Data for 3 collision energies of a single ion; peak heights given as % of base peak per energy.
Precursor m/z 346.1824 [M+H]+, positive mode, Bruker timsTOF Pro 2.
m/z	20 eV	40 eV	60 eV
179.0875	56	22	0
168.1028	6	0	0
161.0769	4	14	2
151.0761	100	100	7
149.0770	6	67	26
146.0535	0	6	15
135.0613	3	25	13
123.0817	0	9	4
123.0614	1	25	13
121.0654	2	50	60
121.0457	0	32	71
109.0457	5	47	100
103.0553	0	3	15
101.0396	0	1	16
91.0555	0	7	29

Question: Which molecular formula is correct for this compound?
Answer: C20H24FNO3
Question: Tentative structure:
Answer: COc1ccc(OC)c(CNC2(c3ccc(F)cc3)CCOCC2)c1
